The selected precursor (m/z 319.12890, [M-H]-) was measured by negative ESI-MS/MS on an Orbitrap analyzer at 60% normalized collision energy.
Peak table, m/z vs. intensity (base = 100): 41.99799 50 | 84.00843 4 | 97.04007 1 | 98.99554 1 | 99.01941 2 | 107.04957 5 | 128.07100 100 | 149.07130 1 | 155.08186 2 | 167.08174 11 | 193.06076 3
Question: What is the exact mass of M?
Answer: 320.1372
Question: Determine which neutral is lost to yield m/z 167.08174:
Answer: C8H8O3
Question: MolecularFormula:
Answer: C16H20N2O5
Question: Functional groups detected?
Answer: carboxylic acid; amide; carbamate; benzene ring; pyrrolidine
Question: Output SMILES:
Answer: CC1(C(=O)O)CCCN1C(=O)CNC(=O)OCc1ccccc1
